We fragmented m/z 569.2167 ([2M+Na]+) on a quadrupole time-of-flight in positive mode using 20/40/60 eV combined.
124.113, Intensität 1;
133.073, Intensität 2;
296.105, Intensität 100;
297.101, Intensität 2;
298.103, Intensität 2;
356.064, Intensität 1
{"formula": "C11H19N3O3S", "smiles": "n1c(S(=O)(=O)N(CCO)C2CC2)c[nH]c1C(C)C"}
